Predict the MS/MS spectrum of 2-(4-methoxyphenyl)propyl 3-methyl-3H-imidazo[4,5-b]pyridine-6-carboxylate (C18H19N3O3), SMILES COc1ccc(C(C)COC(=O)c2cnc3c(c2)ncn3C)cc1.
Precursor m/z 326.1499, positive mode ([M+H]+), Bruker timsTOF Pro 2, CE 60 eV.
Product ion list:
**big peaks, above 30% of base peak** 132.056 134.072 178.062
**mid-size peaks, 5-30%** 93.045 107.061 117.045 119.048 121.065
**small peaks, below 5%** 80.050 90.034 92.037 105.045 118.041 160.051
Collision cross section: 171.9
